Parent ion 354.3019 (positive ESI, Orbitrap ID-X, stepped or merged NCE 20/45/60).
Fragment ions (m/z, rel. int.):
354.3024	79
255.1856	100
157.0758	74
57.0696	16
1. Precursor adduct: [M]+
2. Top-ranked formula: C24H38N2+
3. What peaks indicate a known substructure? 57.0696 = butyl cation
4. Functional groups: pyridine
5. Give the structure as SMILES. CCCCCCC[n+]1ccc(-c2cc[n+](CCCCCCC)cc2)cc1
6. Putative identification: 1,1'-diheptyl-4,4'-bipyridinium
